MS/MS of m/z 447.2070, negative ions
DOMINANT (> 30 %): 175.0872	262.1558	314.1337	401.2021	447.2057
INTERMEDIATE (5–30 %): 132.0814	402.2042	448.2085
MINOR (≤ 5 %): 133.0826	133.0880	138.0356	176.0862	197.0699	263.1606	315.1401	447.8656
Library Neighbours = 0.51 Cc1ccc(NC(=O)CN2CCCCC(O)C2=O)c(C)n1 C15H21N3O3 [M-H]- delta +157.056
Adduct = [M+HCOO]-
Formula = C21H30N4O2S
Fragments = 401.2021 C21H29N4O2S-; 314.1337 C17H20N3OS-; 262.1558 C14H20N3O2-; 175.0872 C10H11N2O-; 132.0814 C9H10N-
Smiles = Cc1ccc(C(CN2CCOCC2)NC(=O)NCCc2sc(C)nc2C)cc1
Name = 3-[2-(2,4-dimethyl-1,3-thiazol-5-yl)ethyl]-1-[1-(4-methylphenyl)-2-(morpholin-4-yl)ethyl]urea
Instrument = Bruker timsTOF Pro 2
Collision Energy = stepped 20/40/60 eV
Ccs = 216.6
